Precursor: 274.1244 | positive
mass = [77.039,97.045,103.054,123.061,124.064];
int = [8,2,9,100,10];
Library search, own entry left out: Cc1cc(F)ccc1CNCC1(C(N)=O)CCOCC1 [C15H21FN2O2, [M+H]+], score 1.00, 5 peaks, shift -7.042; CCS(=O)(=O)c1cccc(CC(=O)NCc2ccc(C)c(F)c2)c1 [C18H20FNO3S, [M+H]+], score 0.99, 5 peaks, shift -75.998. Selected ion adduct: [M+H]+. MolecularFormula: C16H16FNO2. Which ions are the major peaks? 123.061 C8H8F+; 103.054 C8H7+; 77.039 C6H5+. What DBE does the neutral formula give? 9. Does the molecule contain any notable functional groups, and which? carboxylic acid; secondary amine; benzene ring; aryl fluoride. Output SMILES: Cc1cc(CNCc2ccc(C(=O)O)cc2)ccc1F. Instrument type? Bruker timsTOF Pro 2. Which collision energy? 40 eV. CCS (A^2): 170.8.
